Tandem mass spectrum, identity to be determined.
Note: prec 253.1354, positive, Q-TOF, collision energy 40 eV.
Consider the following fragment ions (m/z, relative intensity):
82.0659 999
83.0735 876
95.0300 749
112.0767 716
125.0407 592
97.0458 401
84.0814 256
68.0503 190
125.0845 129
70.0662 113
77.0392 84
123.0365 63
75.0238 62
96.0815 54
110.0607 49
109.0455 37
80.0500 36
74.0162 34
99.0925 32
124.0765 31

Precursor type [M+H]+; M(neutral) = 253.1354 - 1.0073 = 252.1281 Da.
Against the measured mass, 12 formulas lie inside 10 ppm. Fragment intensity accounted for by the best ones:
C10H18F2N2O3 -1.7 ppm, 59%
C13H17FN2O2 +2.8 ppm, 98%
C13H20N2OS -6.0 ppm, 64%
C16H16N2O +7.4 ppm, 64%
C6H14F2N8O +9.0 ppm, 80%
C13H17FN2O2 accounts for the largest share of fragment intensity and is selected (+2.8 ppm, RDBE 6).
Product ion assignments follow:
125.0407 C7H6FO+, loss of C6H12N2O
112.0767 C6H10NO+, loss of C7H8FNO
95.0300 C6H4F+, loss of C7H14N2O2
83.0735 C5H9N+, loss of C8H9FNO2
82.0659 C5H8N+, loss of C8H10FNO2
Fragment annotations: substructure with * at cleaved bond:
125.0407 *COc1ccc(F)cc1
95.0300 *c1ccc(F)cc1
83.0735 *CC1CCN(*)C1
82.0659 *CC1CCN(*)C1
Structure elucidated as NCC1CCN(C(=O)COc2ccc(F)cc2)C1; its formula is C13H17FN2O2.
